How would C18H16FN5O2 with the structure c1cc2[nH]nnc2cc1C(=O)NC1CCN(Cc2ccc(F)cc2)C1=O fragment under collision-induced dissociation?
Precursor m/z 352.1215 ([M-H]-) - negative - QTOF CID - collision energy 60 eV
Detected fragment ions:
strong (>30%): 90.0343 117.0337 [C8H5O-]
medium (5-30%): 88.0188 89.0265 115.0304 118.0412 [C6H4N3-] 143.0360 [C7H3N4-] 161.0462 [C7H5N4O-]
weak (<5%): 159.0568 [C9H7N2O-] 187.0628 [C9H7N4O-]
CCS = 193.2
